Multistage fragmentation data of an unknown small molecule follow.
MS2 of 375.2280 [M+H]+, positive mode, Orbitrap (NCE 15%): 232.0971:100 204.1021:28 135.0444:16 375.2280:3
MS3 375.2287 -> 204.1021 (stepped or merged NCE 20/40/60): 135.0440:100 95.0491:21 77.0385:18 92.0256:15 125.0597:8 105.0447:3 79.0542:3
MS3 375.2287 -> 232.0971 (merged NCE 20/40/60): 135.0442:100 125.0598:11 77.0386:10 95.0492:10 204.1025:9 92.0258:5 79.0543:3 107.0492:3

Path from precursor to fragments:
C21H31N2O4+ -(C9H17NO2)-> C12H14NO2+
C21H31N2O4+ -(C8H17NO)-> C13H14NO3+
{"formula": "C21H30N2O4", "smiles": "COc1ccc(C(=O)N2CCCC2C(=O)NCC2CCOC2C(C)C)cc1"}
